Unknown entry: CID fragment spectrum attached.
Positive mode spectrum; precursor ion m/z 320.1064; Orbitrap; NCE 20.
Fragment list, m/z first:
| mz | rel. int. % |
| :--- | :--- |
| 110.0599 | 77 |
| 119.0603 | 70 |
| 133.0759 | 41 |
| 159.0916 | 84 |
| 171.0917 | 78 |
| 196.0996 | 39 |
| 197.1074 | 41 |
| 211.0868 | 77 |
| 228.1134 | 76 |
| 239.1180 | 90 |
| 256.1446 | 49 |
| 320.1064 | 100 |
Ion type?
[M+H]+
Monoisotopic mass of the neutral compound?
319.0991
Determine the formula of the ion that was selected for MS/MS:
C15H18N3O3S+
Major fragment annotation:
256.1446 C15H18N3O+, 239.1180 C15H15N2O+, 228.1134 C13H14N3O+, 211.0868 C13H11N2O+, 171.0917 C11H11N2+, 159.0916 C10H11N2+, 110.0599 C6H8NO+
Which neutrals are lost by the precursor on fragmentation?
O2S (sulfur dioxide) to 256.1446
Give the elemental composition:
C15H17N3O3S
Compound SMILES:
Cc1noc(C)c1CN1c2ccccc2N(C2CC2)S1(=O)=O
